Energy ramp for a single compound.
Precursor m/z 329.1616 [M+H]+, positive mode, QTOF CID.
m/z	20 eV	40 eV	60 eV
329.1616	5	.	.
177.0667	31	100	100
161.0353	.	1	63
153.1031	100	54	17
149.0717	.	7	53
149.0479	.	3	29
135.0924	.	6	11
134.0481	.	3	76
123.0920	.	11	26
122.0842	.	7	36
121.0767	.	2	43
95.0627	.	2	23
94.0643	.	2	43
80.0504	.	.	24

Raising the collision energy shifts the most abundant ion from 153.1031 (C8H13N2O+) to 177.0667 (C9H9N2O2+).
1. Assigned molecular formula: C17H20N4O3
2. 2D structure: Cn1nccc1C1OCCC1CNc1cccc2c1oc(=O)n2C
3. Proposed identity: 3-methyl-7-({[(2R,3S)-2-(1-methyl-1H-pyrazol-5-yl)oxolan-3-yl]methyl}amino)-2,3-dihydro-1,3-benzoxazol-2-one
